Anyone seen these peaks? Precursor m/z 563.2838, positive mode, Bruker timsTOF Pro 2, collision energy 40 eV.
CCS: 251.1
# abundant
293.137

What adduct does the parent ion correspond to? [2M+Na]+. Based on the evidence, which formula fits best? C15H18N4O.
